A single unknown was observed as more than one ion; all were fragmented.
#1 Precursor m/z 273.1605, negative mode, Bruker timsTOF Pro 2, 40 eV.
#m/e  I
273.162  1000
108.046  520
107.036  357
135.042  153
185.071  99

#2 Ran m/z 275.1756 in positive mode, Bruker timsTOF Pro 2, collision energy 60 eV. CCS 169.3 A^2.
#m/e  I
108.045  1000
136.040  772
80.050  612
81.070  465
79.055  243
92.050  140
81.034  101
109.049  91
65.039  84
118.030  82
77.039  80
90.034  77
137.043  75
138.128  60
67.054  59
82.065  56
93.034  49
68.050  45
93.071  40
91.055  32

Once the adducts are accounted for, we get 274.1678 from 273.1605 as [M-H]-, 274.1683 from 275.1756 as [M+H]+.
Q: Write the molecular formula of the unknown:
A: C16H22N2O2
Q: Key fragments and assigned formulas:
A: from the [M-H]- precursor, 185.071 C11H9N2O-; 108.046 C6H6NO-; 107.036 C6H5NO-
Q: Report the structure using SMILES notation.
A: Cc1cc(=O)[nH]cc1C(=O)N1C(C)CC2CCCCC21
